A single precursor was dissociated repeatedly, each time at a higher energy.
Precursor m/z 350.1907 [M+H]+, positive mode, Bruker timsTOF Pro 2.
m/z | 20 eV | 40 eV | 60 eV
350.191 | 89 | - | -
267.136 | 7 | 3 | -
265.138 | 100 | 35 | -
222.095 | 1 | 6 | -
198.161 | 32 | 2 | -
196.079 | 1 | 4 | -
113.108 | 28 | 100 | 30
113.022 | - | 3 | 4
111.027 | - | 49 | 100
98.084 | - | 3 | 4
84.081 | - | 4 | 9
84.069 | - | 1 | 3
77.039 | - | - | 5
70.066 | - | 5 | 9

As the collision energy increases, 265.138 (C14H21N2OS+) gives way to 111.027 (C6H7S+) as the dominant ion.
Deduce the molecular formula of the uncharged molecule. C18H27N3O2S
SMILES: Cc1ccc(CCC(=O)N2CCN(C(C)C(=O)NC3CC3)CC2)s1
Name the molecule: N-cyclopropyl-2-{4-[3-(5-methylthiophen-2-yl)propanoyl]piperazin-1-yl}propanamide
